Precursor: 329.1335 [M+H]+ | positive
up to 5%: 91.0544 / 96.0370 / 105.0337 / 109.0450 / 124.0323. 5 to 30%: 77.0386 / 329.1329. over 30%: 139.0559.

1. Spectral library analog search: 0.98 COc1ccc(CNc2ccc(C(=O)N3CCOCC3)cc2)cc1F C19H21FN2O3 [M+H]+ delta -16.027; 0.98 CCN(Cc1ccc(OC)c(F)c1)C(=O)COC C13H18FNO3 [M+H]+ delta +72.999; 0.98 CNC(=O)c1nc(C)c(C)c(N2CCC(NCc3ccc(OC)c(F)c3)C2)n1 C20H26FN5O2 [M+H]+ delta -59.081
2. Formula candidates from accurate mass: C15H21FN2O3S (+1.6 ppm), C20H18F2O2 (-3.8 ppm), C15H24N2O2S2 (-5.2 ppm), C13H20F4N2OS (+9.1 ppm); 59 CHNOPSFCl formulas within 10 ppm
3. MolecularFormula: C15H21FN2O3S
4. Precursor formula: C15H22FN2O3S+
5. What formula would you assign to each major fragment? 139.0559 C8H8FO+, 105.0337 C7H5O+, 96.0370 C6H5F+, 77.0386 C6H5+
6. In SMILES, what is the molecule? COc1ccc(CN2CCC(S(=O)(=O)NC3CC3)C2)cc1F
7. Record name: N-cyclopropyl-1-[(3-fluoro-4-methoxyphenyl)methyl]pyrrolidine-3-sulfonamide
8. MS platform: Bruker timsTOF Pro 2
9. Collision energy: 20/40/60 eV combined
10. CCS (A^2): 174.8
